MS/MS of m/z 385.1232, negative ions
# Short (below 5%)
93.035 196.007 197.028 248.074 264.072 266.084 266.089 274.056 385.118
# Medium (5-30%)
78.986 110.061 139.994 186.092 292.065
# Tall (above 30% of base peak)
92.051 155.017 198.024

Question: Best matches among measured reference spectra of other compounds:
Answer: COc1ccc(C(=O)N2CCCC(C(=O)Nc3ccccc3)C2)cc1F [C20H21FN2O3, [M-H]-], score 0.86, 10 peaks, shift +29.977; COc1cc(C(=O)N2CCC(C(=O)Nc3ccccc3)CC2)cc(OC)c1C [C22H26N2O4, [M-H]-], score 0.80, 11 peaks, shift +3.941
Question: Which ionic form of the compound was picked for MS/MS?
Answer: [M-H]-
Question: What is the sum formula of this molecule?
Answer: C20H22N2O4S
Question: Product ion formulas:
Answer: 198.024 C8H8NO3S-, 155.017 C7H7O2S-, 92.051 C6H6N-
Question: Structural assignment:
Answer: c1cccc(NC(=O)C2CCCN(C(=O)c3ccc(S(C)(=O)=O)cc3)C2)c1
Question: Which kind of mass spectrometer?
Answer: Bruker timsTOF Pro 2
Question: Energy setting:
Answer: 40 eV
Question: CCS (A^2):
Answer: 201.3
